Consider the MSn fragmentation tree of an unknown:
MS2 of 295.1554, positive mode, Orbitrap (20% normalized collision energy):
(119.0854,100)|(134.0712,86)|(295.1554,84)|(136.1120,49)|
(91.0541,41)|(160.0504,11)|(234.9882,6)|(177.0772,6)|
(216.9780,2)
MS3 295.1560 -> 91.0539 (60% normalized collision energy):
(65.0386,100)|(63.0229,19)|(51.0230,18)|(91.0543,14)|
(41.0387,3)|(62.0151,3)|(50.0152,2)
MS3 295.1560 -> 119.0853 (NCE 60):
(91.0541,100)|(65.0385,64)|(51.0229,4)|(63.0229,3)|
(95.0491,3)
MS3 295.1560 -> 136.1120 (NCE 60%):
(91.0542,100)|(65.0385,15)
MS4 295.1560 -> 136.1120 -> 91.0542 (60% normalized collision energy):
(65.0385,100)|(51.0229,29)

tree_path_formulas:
C17H19N4O+ -(C10H12N4O)-> C7H7+
C17H19N4O+ -(C8H8N4O)-> C9H11+
C17H19N4O+ -(C8H5N3O)-> C9H14N+ -(C2H7N)-> C7H7+
Question: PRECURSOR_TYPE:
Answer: [M+H]+
Question: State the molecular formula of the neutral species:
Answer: C17H18N4O
Question: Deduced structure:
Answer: CC(CNC(=O)Nc1ccc2[nH]ncc2c1)c1ccccc1
